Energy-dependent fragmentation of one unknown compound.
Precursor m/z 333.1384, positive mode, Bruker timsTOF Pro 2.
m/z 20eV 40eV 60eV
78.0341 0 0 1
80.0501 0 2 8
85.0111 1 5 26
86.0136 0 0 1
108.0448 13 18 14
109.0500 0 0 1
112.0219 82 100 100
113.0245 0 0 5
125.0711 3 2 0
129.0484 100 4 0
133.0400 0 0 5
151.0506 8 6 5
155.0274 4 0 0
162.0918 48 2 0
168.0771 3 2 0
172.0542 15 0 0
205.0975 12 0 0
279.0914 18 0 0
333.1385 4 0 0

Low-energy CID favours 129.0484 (C5H9N2S+), whereas high-energy CID favours 112.0219 (C5H6NS+).
Question: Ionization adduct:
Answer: [M+H]+
Question: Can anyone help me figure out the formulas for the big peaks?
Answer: 279.0914 C12H15N4O2S+, 205.0975 C11H13N2O2+, 172.0542 C6H10N3OS+, 162.0918 C10H12NO+, 129.0484 C5H9N2S+, 112.0219 C5H6NS+, 108.0448 C6H6NO+
Question: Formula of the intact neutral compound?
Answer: C16H20N4O2S
Question: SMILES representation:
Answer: CC(NC(=O)NCc1ccc(OCC2CC2)nc1)c1cscn1
